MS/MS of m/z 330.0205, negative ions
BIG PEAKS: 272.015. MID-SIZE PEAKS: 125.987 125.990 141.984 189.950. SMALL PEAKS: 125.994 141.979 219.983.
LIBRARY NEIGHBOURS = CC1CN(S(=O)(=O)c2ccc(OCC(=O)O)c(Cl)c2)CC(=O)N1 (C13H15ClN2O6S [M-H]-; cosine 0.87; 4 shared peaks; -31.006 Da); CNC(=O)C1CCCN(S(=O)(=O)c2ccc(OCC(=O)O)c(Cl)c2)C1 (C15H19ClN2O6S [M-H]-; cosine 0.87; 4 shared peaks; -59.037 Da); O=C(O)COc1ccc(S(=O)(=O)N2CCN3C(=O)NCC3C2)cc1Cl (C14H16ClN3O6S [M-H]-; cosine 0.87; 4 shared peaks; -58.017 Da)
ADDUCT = [M-H]-
NEUTRAL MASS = 331.0281
CANDIDATE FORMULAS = C17H8F3NOS (-0.3 ppm), C16H11Cl2N3O (-0.4 ppm), C7H6F5N7OS (+0.9 ppm), C13H14ClNO5S (-1.0 ppm), C9H9F4N3O4S (+8.4 ppm); 91 CHNOPSFCl formulas within 10 ppm
FORMULA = C13H14ClNO5S
SMILES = CC#CCN(C)S(=O)(=O)c1ccc(OCC(=O)O)c(Cl)c1
NAME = 2-{4-[(but-2-yn-1-yl)(methyl)sulfamoyl]-2-chlorophenoxy}acetic acid
INSTRUMENT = Bruker timsTOF Pro 2
COLLISION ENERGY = 20/40/60 eV combined
CCS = 169.9
